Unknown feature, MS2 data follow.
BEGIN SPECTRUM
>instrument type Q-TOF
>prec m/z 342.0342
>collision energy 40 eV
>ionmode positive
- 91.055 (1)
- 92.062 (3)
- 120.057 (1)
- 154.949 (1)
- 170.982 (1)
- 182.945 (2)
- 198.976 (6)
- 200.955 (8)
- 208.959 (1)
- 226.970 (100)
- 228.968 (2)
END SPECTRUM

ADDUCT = [M+H]+
FORMULA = C14H16BrNO4
GROUPS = carboxylic acid; tertiary amine; benzene ring; pyrrolidine; aryl bromide
SMILES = O=C(O)C1CCN(Cc2cc3c(cc2Br)OCCO3)C1
